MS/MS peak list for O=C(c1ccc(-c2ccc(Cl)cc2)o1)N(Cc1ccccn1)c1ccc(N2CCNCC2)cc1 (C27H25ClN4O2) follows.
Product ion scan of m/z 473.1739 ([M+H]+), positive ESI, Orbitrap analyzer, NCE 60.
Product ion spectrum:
>30%: 149.0153 [C9H6Cl+]	161.0709	205.0053 [C11H6ClO2+]	226.1341 [C14H16N3+]	339.0895 [C19H16ClN2O2+]. 5-30%: 136.0758	147.0918 [C9H11N2+]	176.1185 [C10H14N3+]	203.1055	268.1686. <5%: 119.0605 [C7H7N2+]	211.1109.
